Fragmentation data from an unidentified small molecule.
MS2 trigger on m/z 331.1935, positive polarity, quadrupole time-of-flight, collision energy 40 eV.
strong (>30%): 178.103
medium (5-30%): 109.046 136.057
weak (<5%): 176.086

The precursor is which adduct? [M+H]+. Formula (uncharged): C18H23FN4O. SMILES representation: OC1CC(NCc2c(F)cccc2N2CCCC2)C1n1cccn1. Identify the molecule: (1R,2R,3S)-3-({[2-fluoro-6-(pyrrolidin-1-yl)phenyl]methyl}amino)-2-(1H-pyrazol-1-yl)cyclobutan-1-ol.
